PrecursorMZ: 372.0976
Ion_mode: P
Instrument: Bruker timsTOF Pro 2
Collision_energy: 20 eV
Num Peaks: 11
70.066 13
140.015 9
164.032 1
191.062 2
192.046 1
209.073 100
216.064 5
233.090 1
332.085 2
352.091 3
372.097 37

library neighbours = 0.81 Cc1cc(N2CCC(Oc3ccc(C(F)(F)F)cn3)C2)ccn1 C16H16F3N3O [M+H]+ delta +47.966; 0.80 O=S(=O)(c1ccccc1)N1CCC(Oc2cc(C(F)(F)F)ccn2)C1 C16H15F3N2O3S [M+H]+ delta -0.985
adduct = [M+H]+
neutral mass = 371.0893
candidate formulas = C16H13F4N3O3 (+2.7 ppm), C14H24ClFNO3PS (+4.4 ppm), C20H16F2NO2P (+4.5 ppm), C16H16ClF6N (+7.5 ppm), C10H21N5O6S2 (-8.1 ppm); 127 CHNOPSFCl formulas within 10 ppm
formula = C16H13F4N3O3
neutral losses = FH (hydrogen fluoride) to 352.091
groups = amide, pyridine, pyrrolidine, trifluoromethyl, aryl fluoride
smiles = O=C(c1cc(F)cnc1O)N1CCC(Oc2ccc(C(F)(F)F)cn2)C1
